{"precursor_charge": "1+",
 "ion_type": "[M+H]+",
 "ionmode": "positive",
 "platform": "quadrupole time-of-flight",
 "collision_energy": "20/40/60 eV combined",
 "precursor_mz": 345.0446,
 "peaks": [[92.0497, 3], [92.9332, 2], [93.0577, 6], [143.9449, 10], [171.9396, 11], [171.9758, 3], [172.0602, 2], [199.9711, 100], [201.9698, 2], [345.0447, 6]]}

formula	C13H17BrN2O4
smiles	CCn1cc(Br)cc1C(=O)N1CCC(OC)(C(=O)O)C1
name	1-(4-bromo-1-ethyl-1H-pyrrole-2-carbonyl)-3-methoxypyrrolidine-3-carboxylic acid
